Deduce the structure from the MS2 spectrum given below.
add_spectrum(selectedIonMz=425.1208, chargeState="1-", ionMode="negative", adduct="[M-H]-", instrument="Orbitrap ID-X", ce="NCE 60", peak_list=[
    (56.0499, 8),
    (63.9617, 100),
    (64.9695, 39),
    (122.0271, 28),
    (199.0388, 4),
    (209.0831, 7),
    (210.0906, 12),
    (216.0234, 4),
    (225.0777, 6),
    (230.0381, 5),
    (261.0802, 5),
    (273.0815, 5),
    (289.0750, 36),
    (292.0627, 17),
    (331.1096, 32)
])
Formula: C19H26N2O5S2
Smiles: S(=O)(=O)(NC(C)C)c1ccc(-c2ccc(OC)cc2S(=O)(=O)NC(C)C)cc1
